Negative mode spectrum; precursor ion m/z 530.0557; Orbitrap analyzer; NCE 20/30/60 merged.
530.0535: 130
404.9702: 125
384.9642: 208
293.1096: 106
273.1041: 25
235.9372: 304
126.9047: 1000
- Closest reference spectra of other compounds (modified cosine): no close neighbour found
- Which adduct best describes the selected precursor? [M-H]-
- What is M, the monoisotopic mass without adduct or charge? 531.0631
- Elemental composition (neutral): C21H21F3IN3O2
- Which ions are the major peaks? 235.9372 C6H4FIN-, 126.9047 I-
- Class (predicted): Benzenoids > Benzene and substituted derivatives > Benzoic acids and derivatives
- Best-matching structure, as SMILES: O=C(c1ccc(F)c(F)c1Nc1ccc(I)cc1F)N1CC(O)(C2CCCCN2)C1
- Structure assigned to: Cobimetinib
